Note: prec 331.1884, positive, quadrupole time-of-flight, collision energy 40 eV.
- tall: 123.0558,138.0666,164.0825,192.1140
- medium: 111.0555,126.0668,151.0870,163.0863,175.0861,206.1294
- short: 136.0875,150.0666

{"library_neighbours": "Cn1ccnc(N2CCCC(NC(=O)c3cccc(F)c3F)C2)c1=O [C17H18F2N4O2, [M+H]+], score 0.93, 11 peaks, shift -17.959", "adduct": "[M+H]+", "formula": "C16H22N6O2", "fragments": "206.1294 C11H16N3O+; 192.1140 C10H14N3O+; 164.0825 C8H10N3O+; 163.0863 C9H11N2O+; 151.0870 C8H11N2O+; 138.0666 C6H8N3O+; 126.0668 C5H8N3O+; 123.0558 C6H7N2O+", "groups": "amide, piperidine, pyrazole", "smiles": "Cc1cc(C(=O)NC2CCCN(c3nccn(C)c3=O)C2)n(C)n1"}
